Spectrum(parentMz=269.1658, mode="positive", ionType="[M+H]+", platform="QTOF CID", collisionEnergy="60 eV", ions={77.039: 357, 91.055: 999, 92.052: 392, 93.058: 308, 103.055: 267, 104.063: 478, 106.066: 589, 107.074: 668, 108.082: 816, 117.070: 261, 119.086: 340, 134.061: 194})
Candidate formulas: C17H20N2O (+3.6 ppm), C7H18F2N8O (+5.1 ppm), C9H24N4O3S (+6.0 ppm), C10H17FN8 (+9.3 ppm); 14 CHNOPSFCl formulas within 10 ppm. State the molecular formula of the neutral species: C17H20N2O. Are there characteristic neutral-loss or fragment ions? 91.055 = benzyl/tropylium; 77.039 = phenyl. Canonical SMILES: CCc1ccc(CNC(=O)Cc2ccncc2C)cc1.
